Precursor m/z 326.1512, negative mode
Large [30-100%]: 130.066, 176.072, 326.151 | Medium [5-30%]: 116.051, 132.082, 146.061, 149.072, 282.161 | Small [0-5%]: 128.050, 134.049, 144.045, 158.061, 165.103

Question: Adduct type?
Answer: [M-H]-
Question: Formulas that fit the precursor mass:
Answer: C18H21N3O3 (+0.6 ppm), C12H22N7O2P (+3.7 ppm), C14H27ClFNO4 (-8.5 ppm); 37 CHNOPSFCl formulas within 10 ppm
Question: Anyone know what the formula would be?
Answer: C18H21N3O3
Question: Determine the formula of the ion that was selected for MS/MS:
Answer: C18H20N3O3-
Question: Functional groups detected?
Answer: carboxylic acid; amide; benzene ring; pyrazole
Question: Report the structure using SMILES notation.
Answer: Cc1nn(C)c(C)c1CC(=O)N1CC(CC(=O)O)c2ccccc21
Question: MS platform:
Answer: Bruker timsTOF Pro 2
Question: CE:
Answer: stepped 20/40/60 eV
Question: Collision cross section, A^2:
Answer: 176.2
